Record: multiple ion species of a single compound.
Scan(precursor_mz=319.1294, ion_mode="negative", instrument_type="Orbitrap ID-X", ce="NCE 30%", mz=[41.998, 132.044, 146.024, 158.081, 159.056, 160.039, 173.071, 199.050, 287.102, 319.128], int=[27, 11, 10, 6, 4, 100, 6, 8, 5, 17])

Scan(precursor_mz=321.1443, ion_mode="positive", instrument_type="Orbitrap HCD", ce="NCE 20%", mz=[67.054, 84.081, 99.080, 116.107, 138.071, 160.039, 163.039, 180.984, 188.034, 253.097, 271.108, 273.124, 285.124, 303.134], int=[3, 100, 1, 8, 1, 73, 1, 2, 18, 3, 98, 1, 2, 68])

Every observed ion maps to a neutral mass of 320.1367 from 319.1294 as [M-H]-, 320.1370 from 321.1443 as [M+H]+.
{"formula": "C16H20N2O5", "fragments": "from the [M+H]+ precursor, 303.134 C16H19N2O4+; 271.108 C15H15N2O3+; 188.034 C10H6NO3+; 160.039 C9H6NO2+; 84.081 C5H10N+", "smiles": "COCCC(C)(O)CNC(=O)CN1C(=O)c2ccccc2C1=O", "name": "2-(1,3-dioxo-2,3-dihydro-1H-isoindol-2-yl)-N-(2-hydroxy-4-methoxy-2-methylbutyl)acetamide"}
